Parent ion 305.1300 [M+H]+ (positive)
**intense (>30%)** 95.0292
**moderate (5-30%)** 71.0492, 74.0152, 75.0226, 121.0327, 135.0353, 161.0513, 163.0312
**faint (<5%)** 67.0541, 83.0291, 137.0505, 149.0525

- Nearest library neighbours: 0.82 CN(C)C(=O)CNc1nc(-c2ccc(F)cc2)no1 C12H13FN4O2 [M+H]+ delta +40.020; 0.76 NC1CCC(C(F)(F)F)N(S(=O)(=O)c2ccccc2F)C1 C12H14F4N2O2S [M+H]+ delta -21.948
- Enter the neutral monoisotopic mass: 304.1223
- Give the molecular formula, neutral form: C16H17FN2O3
- Elucidated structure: c1c(F)cccc1-c1noc(CC2(C(=O)OCC)CCC2)n1
- Which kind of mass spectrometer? Bruker timsTOF Pro 2
- Collision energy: 60 eV
- Collision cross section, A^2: 168.6
